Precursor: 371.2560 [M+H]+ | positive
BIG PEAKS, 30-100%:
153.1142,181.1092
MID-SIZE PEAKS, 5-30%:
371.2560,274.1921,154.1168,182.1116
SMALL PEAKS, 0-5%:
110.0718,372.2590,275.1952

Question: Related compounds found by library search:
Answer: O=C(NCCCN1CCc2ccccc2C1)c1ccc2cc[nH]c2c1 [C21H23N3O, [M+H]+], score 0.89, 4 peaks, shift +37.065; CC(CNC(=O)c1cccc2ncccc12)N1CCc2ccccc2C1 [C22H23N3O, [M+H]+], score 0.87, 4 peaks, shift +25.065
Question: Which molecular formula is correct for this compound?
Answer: C20H30N6O
Question: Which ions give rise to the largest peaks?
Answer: 274.1921 C16H24N3O+; 181.1092 C8H13N4O+; 153.1142 C7H13N4+
Question: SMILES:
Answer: Cc1cccc(N2CCN(C(=O)CN(C)Cc3nnc(C)n3C)CC2)c1C
Question: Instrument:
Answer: Bruker timsTOF Pro 2
Question: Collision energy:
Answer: 20 eV
Question: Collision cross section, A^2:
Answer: 201.8
